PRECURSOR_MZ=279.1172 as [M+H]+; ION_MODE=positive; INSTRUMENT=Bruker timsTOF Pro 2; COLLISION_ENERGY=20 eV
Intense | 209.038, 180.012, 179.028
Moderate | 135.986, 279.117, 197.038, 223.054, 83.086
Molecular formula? C14H18N2O2S
Give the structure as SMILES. CC(C)(C)C1CN(C(=O)c2cscc2C#N)CCO1
